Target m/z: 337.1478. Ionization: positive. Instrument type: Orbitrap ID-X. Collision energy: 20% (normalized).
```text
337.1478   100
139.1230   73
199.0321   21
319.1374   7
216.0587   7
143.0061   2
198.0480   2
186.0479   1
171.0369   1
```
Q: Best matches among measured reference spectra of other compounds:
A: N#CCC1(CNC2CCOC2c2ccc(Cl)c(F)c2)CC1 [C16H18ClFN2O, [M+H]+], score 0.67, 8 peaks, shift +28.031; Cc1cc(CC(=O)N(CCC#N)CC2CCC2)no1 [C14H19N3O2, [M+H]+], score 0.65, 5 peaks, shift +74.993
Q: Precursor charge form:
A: [M+H]+
Q: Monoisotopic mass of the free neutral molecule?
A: 336.1405
Q: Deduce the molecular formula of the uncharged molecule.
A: C18H22ClFN2O
Q: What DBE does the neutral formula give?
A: 8
Q: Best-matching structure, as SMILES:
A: CC1(C#N)CCC(NC2CCOC2c2ccc(Cl)c(F)c2)CC1
Q: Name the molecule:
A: rac-4-{[(2R,3S)-2-(4-chloro-3-fluorophenyl)oxolan-3-yl]amino}-1-methylcyclohexane-1-carbonitrile
